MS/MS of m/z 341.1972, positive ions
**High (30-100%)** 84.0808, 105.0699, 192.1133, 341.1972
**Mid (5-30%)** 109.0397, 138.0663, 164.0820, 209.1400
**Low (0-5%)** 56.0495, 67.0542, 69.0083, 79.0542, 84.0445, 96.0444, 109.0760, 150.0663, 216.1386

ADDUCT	[M+H]+
CANDIDATE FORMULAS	C19H24N4O2 (0.0 ppm), C10H26FN8O2P (-0.3 ppm), C14H27F3N4S (-2.7 ppm), C12H21FN10O (+4.5 ppm); 19 CHNOPSFCl formulas within 5 ppm
FORMULA	C19H24N4O2
FRAGMENTS	192.1133 C10H14N3O+, 105.0699 C8H9+, 84.0808 C5H10N+
RDBE	10
SMILES	Cc1ccc(CC(=O)NC2CCCN(c3nc(C)cc(=O)[nH]3)C2)cc1
INSTRUMENT	Orbitrap ID-X
COLLISION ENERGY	merged NCE 20/45/60
